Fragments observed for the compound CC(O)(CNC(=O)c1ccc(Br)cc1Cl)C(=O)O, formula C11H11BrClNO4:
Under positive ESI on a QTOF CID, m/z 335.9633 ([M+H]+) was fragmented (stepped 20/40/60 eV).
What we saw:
```
216.906 ; intensité 100 [C7H3BrClO+]
188.910 ; intensité 50 [C6H3BrCl+]
216.917 ; intensité 18
289.956 ; intensité 14 [C10H10BrClNO2+]
109.992 ; intensité 10 [C6H3Cl+]
108.984 ; intensité 6 [C6H2Cl+]
102.054 ; intensité 4 [C4H8NO2+]
```
